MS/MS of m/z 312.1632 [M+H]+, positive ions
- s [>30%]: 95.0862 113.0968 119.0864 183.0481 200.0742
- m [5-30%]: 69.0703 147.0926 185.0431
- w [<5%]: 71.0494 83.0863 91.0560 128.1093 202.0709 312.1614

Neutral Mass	311.1555
Formula	C16H25NO3S
Fragments	200.0742 C9H14NO2S+, 183.0481 C9H11O2S+, 119.0864 C9H11+, 113.0968 C7H13O+, 95.0862 C7H11+
Groups	sulfonamide; benzene ring
Smiles	Cc1cc(C)c(S(=O)(=O)NC(C)C2CCOCC2)c(C)c1
Name	2,4,6-trimethyl-N-[1-(oxan-4-yl)ethyl]benzene-1-sulfonamide
Instrument	Bruker timsTOF Pro 2
Collision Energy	20 eV
Ccs	166.5
